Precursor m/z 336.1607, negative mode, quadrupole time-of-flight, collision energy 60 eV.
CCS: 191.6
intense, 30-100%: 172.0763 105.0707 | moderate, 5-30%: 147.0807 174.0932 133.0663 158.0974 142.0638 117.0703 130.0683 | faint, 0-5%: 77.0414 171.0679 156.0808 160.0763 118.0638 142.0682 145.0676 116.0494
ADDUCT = [M-H]-
NEUTRAL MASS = 337.1678
CANDIDATE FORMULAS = C21H23NO3 (+0.5 ppm), C14H29ClN3O2P (-1.8 ppm), C16H29F2NS2 (-8.8 ppm), C18H27NO3S (-9.5 ppm); 37 CHNOPSFCl formulas within 10 ppm
FORMULA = C21H23NO3
FRAGMENTS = 172.0763 C11H10NO-; 147.0807 C10H11O-; 105.0707 C8H9-
SMILES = Cc1ccc(C(=O)N2CCC(c3ccccc3C(=O)O)CC2)cc1C
